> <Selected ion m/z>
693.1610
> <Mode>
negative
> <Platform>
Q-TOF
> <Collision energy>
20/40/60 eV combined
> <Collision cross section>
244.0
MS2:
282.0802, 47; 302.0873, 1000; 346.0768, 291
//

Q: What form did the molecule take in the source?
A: [2M-H]-
Q: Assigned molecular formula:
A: C14H18FNO6S
Q: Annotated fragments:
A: 346.0768 C14H17FNO6S-, 302.0873 C13H17FNO4S-
Q: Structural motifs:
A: carboxylic acid, methoxy, sulfonamide, benzene ring, morpholine, aryl fluoride
Q: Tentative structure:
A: C(CC1COCCN1S(=O)(=O)c1ccc(C(=O)O)c(F)c1)OC
